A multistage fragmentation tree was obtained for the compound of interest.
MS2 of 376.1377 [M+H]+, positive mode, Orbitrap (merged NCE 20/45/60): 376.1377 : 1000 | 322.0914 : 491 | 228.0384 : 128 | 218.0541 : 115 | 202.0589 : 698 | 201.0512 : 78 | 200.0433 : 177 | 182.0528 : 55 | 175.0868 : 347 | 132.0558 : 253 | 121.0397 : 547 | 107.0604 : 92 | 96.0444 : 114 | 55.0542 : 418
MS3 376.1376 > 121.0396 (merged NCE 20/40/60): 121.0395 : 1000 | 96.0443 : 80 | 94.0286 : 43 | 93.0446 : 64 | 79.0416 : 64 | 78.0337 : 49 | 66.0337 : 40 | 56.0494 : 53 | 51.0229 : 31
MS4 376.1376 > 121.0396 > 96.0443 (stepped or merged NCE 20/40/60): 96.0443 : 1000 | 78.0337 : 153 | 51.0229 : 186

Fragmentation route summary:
C18H17F3N5O+ -(C12H12F3N3)-> C6H5N2O+
{"formula": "C18H16F3N5O", "smiles": "Cn1c(C(F)(F)F)nc2cncc(C(=O)N(CC3CC3)c3cccnc3)c21"}
